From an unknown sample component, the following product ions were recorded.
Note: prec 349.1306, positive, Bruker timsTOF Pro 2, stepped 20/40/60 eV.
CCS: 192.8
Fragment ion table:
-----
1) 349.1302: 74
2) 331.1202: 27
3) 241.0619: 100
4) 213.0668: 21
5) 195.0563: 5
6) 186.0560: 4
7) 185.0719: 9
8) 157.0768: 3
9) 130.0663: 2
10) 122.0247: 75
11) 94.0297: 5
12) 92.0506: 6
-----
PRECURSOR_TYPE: [M+H]+
MS2 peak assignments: 331.1202 C19H15N4O2+, 241.0619 C13H9N2O3+, 213.0668 C12H9N2O2+, 185.0719 C11H9N2O+, 122.0247 C6H4NO2+
Assignment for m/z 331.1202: C19H15N4O2+
Candidate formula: C19H16N4O3
Translate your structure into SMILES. c1ccc(CNC(=O)c2cccc(NC(=O)c3ccc(O)nc3)c2)nc1
